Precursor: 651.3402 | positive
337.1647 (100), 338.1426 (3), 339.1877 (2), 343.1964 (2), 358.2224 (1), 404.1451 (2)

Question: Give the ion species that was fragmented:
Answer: [2M+Na]+
Question: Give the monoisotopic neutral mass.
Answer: 314.1743
Question: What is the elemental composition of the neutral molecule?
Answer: C17H22N4O2
Question: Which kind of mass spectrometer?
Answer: Bruker timsTOF Pro 2
Question: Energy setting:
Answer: 20 eV
Question: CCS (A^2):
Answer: 254.3
